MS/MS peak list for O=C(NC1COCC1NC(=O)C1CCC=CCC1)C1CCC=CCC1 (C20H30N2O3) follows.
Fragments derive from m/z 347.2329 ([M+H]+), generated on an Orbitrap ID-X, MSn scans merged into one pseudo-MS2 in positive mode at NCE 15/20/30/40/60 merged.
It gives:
+++ [30-100%]: 67.0540 [C5H7+], 95.0853 [C7H11+], 207.1492 [C12H19N2O+], 347.2329 [C20H31N2O3+]
++ [5-30%]: 55.0541 [C4H7+], 56.0494 [C3H6N+], 58.0287 [C2H4NO+], 86.0599 [C4H8NO+], 93.0696 [C7H9+], 153.1021 [C8H13N2O+], 225.1599 [C12H21N2O2+]
+ [0-5%]: 60.0442 [C2H6NO+], 68.0493 [C4H6N+], 69.0333 [C4H5O+], 103.0864 [C4H11N2O+], 178.0662, 226.1439, 329.2224 [C20H29N2O2+]
